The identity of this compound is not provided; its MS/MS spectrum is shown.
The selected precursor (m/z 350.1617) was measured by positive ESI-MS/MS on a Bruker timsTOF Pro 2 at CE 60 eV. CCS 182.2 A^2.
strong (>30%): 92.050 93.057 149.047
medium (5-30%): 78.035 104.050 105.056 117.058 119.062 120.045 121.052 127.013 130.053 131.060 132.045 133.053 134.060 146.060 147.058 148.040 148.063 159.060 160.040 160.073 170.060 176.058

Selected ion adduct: [M+H]+
What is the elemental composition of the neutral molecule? C19H19N5O2
Canonical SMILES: CCC1CN(C(=O)c2cn(Cc3ccccn3)nn2)c2ccccc2O1
